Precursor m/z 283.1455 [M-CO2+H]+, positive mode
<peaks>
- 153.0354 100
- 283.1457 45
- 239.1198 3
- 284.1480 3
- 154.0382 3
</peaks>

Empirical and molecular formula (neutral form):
C15H19FN2O5
Formula, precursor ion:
C14H20FN2O3+
Major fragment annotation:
153.0354 C8H6FO2+
What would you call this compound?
2-{[(4R)-1-(2-fluoro-4-methoxybenzoyl)-4-hydroxypyrrolidin-3-yl](methyl)amino}acetic acid
Structure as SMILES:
COc1ccc(C(=O)N2CC(O)C(N(C)CC(=O)O)C2)c(F)c1
MS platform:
Bruker timsTOF Pro 2
Which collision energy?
20 eV
Collision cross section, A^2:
162.6
